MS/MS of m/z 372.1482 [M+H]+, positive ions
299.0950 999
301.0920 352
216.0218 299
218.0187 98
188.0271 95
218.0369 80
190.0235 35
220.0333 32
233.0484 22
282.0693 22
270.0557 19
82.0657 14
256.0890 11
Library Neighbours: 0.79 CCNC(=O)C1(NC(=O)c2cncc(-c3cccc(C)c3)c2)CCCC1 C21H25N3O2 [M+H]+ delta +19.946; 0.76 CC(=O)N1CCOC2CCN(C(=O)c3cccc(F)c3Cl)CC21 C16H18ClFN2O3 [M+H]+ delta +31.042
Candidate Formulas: C12H20F3N5O5 (-2.0 ppm), C20H22ClN3O2 (+2.3 ppm), C26H17N3 (-3.6 ppm), C17H26Cl2F3N (+4.0 ppm), C12H19FN9O2P (+7.0 ppm); 77 CHNOPSFCl formulas within 10 ppm
Formula: C20H22ClN3O2
Smiles: c1ncc(-c2ccc(Cl)cc2)cc1C(=O)NC1(C(=O)NCC)CCCC1
Instrument: Bruker timsTOF Pro 2
Collision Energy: 40 eV
Ccs: 201.3
